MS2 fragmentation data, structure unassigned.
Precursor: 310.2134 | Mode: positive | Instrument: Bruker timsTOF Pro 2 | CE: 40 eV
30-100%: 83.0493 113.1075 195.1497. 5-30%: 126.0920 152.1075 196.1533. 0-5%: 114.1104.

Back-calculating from [M+H]+, 310.2134 - 1.0073 yields a neutral mass of 309.2061 Da.
There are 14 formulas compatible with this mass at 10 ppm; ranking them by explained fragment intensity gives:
C16H27N3O3 +2.9 ppm, 94%
C10H28N7O2P +6.2 ppm, 91%
C9H24FN9O2 +7.8 ppm, 91%
C14H24FN7 -5.2 ppm, 70%
Best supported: C16H27N3O3, mass error +2.9 ppm, RDBE 5.
Sub-formulas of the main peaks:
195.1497 C11H19N2O+, loss of C5H9NO2
152.1075 C9H14NO+, loss of C7H14N2O2
126.0920 C7H12NO+, loss of C9H16N2O2
113.1075 C6H13N2+, loss of C10H15NO3
83.0493 C5H7O+, loss of C11H21N3O2
Answer: C16H27N3O3, CC1CC1C(=O)N1CCN(C(C)C(=O)N2CCOCC2)CC1
